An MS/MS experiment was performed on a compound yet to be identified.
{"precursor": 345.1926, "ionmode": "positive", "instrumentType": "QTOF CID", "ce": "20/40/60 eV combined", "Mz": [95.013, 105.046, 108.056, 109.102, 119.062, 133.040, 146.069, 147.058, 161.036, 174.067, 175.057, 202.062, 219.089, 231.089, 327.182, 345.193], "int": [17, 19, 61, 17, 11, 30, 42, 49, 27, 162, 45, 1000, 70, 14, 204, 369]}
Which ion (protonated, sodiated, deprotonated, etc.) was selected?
[M+H]+
Give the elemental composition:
C18H24N4O3
Compound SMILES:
Cn1cc(-n2cc(C(=O)NCCC3CCCCC3O)ccc2=O)cn1
